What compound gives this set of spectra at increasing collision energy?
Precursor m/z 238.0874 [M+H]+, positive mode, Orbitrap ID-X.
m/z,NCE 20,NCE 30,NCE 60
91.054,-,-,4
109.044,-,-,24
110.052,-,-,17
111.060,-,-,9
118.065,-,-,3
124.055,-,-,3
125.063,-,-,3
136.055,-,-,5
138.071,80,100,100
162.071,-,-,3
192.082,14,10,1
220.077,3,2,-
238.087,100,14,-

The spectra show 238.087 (C12H13FNO3+) as the strongest signal at low energy, with 138.071 (C8H9FN+) taking its place at high energy.
1. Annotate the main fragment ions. 192.082 C11H11FNO+; 138.071 C8H9FN+; 110.052 C7H7F+; 109.044 C7H6F+
2. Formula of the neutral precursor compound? C12H12FNO3
3. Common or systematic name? 1-(4-fluoro-3-methylphenyl)-5-oxopyrrolidine-3-carboxylic acid
4. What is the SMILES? Cc1cc(N2CC(C(=O)O)CC2=O)ccc1F
